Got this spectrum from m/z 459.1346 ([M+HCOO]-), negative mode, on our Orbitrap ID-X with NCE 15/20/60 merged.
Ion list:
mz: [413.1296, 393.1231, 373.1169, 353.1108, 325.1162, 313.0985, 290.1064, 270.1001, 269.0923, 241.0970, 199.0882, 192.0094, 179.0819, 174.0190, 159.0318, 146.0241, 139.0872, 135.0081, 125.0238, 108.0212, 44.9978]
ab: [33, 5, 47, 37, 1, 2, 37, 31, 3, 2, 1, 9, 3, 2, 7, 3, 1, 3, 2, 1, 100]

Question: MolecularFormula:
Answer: C17H20F6N2O3
Question: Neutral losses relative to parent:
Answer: CH2O2 (formic acid from the adduct) to 413.1296
Question: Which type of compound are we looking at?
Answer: Benzenoids > Benzene and substituted derivatives > Benzoic acids and derivatives
Question: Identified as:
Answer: flecainide
Question: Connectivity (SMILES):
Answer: O=C(NCC1CCCCN1)c1cc(OCC(F)(F)F)ccc1OCC(F)(F)F
